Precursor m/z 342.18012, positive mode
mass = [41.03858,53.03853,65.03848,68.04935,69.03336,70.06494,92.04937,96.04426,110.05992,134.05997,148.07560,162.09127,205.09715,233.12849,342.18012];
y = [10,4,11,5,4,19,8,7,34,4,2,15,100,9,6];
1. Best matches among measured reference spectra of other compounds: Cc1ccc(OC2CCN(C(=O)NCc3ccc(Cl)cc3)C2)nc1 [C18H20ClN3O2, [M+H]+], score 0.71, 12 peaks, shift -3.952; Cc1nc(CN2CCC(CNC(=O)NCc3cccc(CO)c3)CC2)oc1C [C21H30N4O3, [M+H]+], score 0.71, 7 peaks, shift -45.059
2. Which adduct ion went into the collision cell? [M+H]+
3. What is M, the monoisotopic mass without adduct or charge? 341.1739
4. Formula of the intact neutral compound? C19H23N3O3
5. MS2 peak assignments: 233.12849 C13H17N2O2+; 205.09715 C11H13N2O2+; 162.09127 C10H12NO+; 110.05992 C6H8NO+; 92.04937 C6H6N+; 70.06494 C4H8N+; 65.03848 C5H5+; 41.03858 C3H5+
6. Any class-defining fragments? 70.06494 = pyrrolinium (proline/pyrrolidine immonium)
7. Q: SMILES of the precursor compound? c1ccc(NC(=O)N2CCC(Oc3ccc(C)cn3)C2)c(OCC)c1
8. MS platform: Orbitrap ID-X, MSn scans merged into one pseudo-MS2
9. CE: stepped or merged NCE 20/30/40/60
